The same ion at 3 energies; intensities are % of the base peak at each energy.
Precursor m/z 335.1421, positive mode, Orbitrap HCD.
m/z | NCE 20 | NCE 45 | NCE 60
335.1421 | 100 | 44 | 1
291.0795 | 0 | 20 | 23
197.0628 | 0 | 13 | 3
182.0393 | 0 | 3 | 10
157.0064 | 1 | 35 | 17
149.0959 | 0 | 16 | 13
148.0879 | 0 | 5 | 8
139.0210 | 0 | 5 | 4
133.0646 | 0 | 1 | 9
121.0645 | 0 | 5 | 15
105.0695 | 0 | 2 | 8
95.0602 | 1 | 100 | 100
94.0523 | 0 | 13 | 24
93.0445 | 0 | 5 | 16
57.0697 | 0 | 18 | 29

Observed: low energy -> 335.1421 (C17H23N2O3S+) base peak; high energy -> 95.0602 (C5H7N2+) base peak.
{"adduct": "[M+H]+", "fragments": "291.0795 C14H15N2O3S+; 197.0628 C10H13O2S+; 157.0064 C5H5N2O2S+; 149.0959 C10H13O+; 121.0645 C8H9O+; 95.0602 C5H7N2+; 94.0523 C5H6N2+; 93.0445 C5H5N2+", "formula": "C17H22N2O3S", "smiles": "CCOc1ccc(C(C)(C)C)cc1S(=O)(=O)Nc1ccncc1", "name": "5-tert-Butyl-2-ethoxy-N-pyridin-4-yl-benzenesulfonamide"}
